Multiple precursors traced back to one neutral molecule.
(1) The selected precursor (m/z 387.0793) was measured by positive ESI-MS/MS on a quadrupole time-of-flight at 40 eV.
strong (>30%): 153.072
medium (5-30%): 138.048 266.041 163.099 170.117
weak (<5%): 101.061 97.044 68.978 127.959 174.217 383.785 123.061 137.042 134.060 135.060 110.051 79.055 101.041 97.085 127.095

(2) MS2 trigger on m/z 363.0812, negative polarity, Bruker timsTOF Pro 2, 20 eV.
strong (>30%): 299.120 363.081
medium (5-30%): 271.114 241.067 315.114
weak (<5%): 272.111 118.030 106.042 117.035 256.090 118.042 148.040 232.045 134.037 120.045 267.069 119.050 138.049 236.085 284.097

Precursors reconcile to 364.0901 from 387.0793 as [M+Na]+; 364.0885 from 363.0812 as [M-H]-.
1. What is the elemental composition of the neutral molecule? C17H17FN2O4S
2. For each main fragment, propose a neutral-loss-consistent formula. from the [M+Na]+ precursor, 153.072 C9H10FO+, 138.048 C8H7FO+
3. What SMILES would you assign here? COc1ccc(C(C)NS(=O)(=O)Cc2noc3ccccc23)cc1F
